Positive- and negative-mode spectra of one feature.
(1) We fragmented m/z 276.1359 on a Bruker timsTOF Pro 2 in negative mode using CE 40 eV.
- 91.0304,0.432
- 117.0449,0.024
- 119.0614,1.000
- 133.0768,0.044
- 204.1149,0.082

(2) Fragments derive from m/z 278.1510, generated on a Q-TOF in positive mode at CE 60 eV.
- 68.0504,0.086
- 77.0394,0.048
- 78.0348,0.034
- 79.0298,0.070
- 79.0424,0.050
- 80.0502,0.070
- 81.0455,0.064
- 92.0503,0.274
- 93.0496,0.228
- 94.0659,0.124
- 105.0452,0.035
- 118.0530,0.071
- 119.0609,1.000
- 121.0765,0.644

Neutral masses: 277.1432 from 276.1359 as [M-H]-, 277.1437 from 278.1510 as [M+H]+.
Formula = C14H19N3O3
Fragments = from the [M-H]- precursor, 204.1149 C11H14N3O-; 119.0614 C7H7N2-; 91.0304 C5H3N2-
Smiles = CC(C)N(CCC(=O)O)C(=O)c1ccnc(C2CC2)n1
